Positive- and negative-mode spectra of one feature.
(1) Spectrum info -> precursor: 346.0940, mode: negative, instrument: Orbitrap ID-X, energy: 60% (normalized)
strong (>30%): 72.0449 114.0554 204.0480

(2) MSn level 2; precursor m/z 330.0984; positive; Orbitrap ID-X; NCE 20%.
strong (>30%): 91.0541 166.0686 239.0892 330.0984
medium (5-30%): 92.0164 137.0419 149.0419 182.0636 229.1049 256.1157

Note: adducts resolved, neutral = 347.1013 from 346.0940 as [M-H]-, 347.1017 from 330.0984 as [M+H-H2O]+.
1. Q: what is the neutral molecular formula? C18H21NO2S2
2. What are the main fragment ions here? from the [M+H-H2O]+ precursor, 182.0636 C9H12NOS+, 166.0686 C9H12NS+, 149.0419 C9H9S+, 137.0419 C8H9S+, 91.0541 C7H7+
3. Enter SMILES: O=C(CSCc1ccccc1)NCC1(O)CCCc2sccc21
4. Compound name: 2-(benzylsulfanyl)-N-[(4-hydroxy-4,5,6,7-tetrahydro-1-benzothiophen-4-yl)methyl]acetamide
